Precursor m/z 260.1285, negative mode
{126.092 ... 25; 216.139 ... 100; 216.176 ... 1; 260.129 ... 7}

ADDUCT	[M-H]-
FORMULA	C15H19NO3
FRAGMENTS	216.139 C14H18NO-; 126.092 C7H12NO-
GROUPS	carboxylic acid, amide, benzene ring
SMILES	C(=O)(CCC1CCC1)NCc1ccc(C(=O)O)cc1
INSTRUMENT	Orbitrap ID-X
COLLISION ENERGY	NCE 30%
